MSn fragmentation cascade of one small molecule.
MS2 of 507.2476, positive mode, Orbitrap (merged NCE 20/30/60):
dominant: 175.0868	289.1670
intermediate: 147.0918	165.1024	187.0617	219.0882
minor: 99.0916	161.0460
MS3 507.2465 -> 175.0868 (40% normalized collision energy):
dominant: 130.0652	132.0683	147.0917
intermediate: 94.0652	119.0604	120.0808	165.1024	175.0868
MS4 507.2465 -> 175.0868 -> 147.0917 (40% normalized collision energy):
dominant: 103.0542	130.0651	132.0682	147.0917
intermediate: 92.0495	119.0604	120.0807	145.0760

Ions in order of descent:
C25H31N8O4+ -(C15H20N6O3)-> C10H11N2O+ -(CO)-> C9H11N2+
Which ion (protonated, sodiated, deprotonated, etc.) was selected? [M+H]+
Give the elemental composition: C25H30N8O4
Likely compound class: Organoheterocyclic compounds > Diazanaphthalenes > Naphthyridines
Resolved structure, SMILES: COCCNc1cc(NC(=O)N2CCCc3cc(CN4CCN(C)CC4=O)c(C=O)nc32)ncc1C#N
Chemical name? Roblitinib
